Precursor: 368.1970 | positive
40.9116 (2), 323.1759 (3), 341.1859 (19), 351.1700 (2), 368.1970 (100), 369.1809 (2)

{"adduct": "[M+H]+", "candidate_formulas": "C12H27FN7O3P (+0.1 ppm), C21H25N3O3 (+0.4 ppm), C13H27ClFN7O2 (-0.4 ppm); 24 CHNOPSFCl formulas within 5 ppm", "formula": "C21H25N3O3", "fragments": "323.1759 C20H23N2O2+", "rdbe": "11", "class": "Pyrazines", "groups": "carboxylic acid, amide, benzene ring", "smiles": "Cc1nc(C)c(-c2ccc(C3CCC(CC(=O)O)CC3)cc2)nc1C(N)=O", "instrument": "Orbitrap ID-X", "collision_energy": "20% (normalized)"}
